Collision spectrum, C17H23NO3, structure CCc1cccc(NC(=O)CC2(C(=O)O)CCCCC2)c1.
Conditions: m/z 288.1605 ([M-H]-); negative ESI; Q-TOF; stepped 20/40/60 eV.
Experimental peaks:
ABUNDANT (over 30%): 120.0824 [C8H10N-]	167.0715 [C9H11O3-]	244.1717 [C16H22NO-]	270.1510 [C17H20NO2-]	288.1609 [C17H22NO3-]
LESS ABUNDANT (5 to 30%): 105.0585 [C7H7N-]
LOW ABUNDANCE (up to 5%): 95.0865 [C7H11-]	123.0817 [C8H11O-]	149.0609 [C9H9O2-]	227.0950 [C14H13NO2-]
